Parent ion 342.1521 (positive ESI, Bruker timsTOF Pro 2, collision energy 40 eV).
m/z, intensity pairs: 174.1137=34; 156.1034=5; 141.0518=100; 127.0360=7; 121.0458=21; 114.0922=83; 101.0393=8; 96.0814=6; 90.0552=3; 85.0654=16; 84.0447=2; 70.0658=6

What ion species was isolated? [M+H]+. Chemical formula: C17H21F2NO4. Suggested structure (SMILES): Fc1ccc(F)cc1CCC(=O)N(CCC(=O)O)CC1CCCO1.
